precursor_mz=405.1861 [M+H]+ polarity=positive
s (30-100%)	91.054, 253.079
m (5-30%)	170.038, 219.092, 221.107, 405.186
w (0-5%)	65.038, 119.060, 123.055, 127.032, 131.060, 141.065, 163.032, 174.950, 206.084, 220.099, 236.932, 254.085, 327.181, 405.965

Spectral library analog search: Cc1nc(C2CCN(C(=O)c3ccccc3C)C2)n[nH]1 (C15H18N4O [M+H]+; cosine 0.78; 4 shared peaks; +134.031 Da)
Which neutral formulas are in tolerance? C17H27F2N4O3P (-0.1 ppm), C22H24N6S (+1.3 ppm), C10H24F3N10O2P (+3.7 ppm), C21H28N2O4S (+4.6 ppm); 60 CHNOPSFCl formulas within 5 ppm
Candidate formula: C22H24N6S
Give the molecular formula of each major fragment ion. 253.079 C15H13N2S+; 221.107 C15H13N2+; 219.092 C15H11N2+; 163.032 C8H7N2S+; 91.054 C7H7+
Loss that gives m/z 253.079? C7H12N4
Groups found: thioether, benzene ring, imidazole
Q: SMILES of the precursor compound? c1ccc(Cn2c(CSc3nnnn3C3CCCCC3)nc3ccccc32)cc1
Instrument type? Orbitrap ID-X
Energy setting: merged NCE 20/30/60
